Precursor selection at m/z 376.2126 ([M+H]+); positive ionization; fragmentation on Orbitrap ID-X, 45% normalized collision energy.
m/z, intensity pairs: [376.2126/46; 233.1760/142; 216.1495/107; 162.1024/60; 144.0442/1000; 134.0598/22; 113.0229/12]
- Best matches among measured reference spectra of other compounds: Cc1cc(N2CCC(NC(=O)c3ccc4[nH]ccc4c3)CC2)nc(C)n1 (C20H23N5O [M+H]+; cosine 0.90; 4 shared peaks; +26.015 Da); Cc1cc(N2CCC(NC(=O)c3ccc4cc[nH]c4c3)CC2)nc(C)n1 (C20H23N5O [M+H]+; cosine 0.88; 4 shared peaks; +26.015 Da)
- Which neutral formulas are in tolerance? C16H32F3NO3S (-0.5 ppm), C18H30FNO6 (-1.0 ppm), C13H31ClFN5O4 (+1.2 ppm), C22H25N5O (-1.6 ppm), C15H31F2NO7 (-4.1 ppm); 23 CHNOPSFCl formulas within 5 ppm
- Top-ranked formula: C22H25N5O
- Lost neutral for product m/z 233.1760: C9H5NO
- Groups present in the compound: amide, benzene ring, indole, piperidine
- In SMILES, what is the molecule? O=C(NC1CCN(c2cc3c(nn2)CCCC3)CC1)c1cccc2[nH]ccc12
- Can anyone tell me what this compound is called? N-(1-(5,6,7,8-tetrahydrocinnolin-3-yl)piperidin-4-yl)-1H-indole-4-carboxamide
